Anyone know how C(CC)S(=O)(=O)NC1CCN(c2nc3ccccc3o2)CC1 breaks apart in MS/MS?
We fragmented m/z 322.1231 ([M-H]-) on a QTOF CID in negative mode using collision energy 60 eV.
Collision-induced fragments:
strong (>30%): 132.033
medium (5-30%): 63.963 77.978 133.040 161.072
weak (<5%): 104.989 118.030 148.044
Ion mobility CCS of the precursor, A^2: 181.4
